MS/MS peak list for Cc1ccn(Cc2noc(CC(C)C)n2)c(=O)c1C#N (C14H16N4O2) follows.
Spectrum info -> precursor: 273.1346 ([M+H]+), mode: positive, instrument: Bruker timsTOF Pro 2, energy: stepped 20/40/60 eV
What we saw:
strong (>30%): 135.0562 273.1350
medium (5-30%): 117.0456 119.0614 147.0563 84.0818 90.0348 139.0875 92.0506 80.0505
weak (<5%): 107.0615 172.0514 190.0620 105.0458 189.0772
